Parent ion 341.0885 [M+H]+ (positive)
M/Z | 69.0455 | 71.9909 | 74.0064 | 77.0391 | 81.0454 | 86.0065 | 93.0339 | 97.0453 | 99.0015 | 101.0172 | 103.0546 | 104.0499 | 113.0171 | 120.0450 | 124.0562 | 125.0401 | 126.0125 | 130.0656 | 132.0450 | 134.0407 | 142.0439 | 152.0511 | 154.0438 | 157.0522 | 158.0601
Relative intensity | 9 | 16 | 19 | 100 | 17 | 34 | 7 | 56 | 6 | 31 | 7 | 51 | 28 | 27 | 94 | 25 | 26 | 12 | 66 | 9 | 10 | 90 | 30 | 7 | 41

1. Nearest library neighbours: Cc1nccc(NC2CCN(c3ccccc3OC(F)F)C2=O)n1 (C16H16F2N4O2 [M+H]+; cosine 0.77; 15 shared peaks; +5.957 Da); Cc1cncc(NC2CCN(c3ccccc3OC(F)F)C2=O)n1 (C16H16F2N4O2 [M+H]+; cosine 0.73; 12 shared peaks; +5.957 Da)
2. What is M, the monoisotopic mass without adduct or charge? 340.0806
3. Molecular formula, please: C14H14F2N4O2S
4. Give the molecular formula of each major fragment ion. 152.0511 C8H7FNO+, 124.0562 C7H7FN+, 77.0391 C6H5+
5. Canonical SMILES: Cc1nsc(NC2CCN(c3ccccc3OC(F)F)C2=O)n1
6. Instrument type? Bruker timsTOF Pro 2
7. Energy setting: 60 eV
8. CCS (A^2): 170.7
